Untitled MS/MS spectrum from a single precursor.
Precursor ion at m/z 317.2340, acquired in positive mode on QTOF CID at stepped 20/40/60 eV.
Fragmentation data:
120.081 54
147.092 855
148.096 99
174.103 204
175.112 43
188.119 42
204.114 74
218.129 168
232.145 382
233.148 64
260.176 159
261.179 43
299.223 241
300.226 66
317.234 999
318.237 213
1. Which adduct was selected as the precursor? [M+H]+
2. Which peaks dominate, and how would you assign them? 299.223 C18H27N4+; 232.145 C13H18N3O+; 218.129 C12H16N3O+; 174.103 C10H12N3+; 147.092 C9H11N2+
3. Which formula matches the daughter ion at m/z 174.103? C10H12N3+
4. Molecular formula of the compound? C18H28N4O
5. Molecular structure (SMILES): CC(C)C1CN(C)CCN1C(=O)c1cc(N2CCCC2)ccn1
